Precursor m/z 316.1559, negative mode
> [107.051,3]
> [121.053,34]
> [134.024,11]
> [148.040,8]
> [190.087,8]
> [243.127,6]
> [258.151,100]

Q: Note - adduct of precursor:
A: [M-H]-
Q: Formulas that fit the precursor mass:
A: C10H25ClFN5O3 (+0.6 ppm), C18H23NO4 (+1.5 ppm), C12H25F2NO6 (-5.7 ppm), C11H20FN7O3 (+6.3 ppm); 27 CHNOPSFCl formulas within 10 ppm
Q: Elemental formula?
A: C18H23NO4
Q: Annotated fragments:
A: 258.151 C16H20NO2-, 243.127 C15H17NO2-, 190.087 C11H12NO2-, 148.040 C8H6NO2-, 134.024 C7H4NO2-, 121.053 C7H7NO-
Q: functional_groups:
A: carboxylic acid, amide, benzene ring
Q: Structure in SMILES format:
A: CC1=CCC(C)(C(=O)Nc2ccc(OCC(=O)O)cc2C)CC1
Q: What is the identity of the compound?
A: 2-[4-(1,4-dimethylcyclohex-3-ene-1-amido)-3-methylphenoxy]acetic acid
Q: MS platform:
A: Bruker timsTOF Pro 2
Q: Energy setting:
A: 40 eV
Q: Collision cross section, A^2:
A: 193.7
